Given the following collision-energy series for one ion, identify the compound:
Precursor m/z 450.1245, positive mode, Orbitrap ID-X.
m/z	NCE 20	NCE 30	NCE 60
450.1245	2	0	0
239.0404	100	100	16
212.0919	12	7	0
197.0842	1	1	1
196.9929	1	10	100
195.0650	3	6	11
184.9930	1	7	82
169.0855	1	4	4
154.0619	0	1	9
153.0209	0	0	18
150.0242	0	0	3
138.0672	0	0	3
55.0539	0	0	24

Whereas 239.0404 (C11H12ClN2S+) is the most intense fragment under gentle conditions, 196.9929 (C8H6ClN2S+) prevails under harsh ones.
1. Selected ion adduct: [M+H]+
2. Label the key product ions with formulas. 239.0404 C11H12ClN2S+; 212.0919 C10H14NO4+; 196.9929 C8H6ClN2S+; 195.0650 C10H11O4+; 184.9930 C7H6ClN2S+; 153.0209 C7H6ClN2+; 55.0539 C4H7+
3. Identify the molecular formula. C21H24ClN3O4S
4. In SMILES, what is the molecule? c1(OC)cc(C(=O)NC(=S)Nc2cccc(Cl)c2N2CCCC2)cc(OC)c1OC
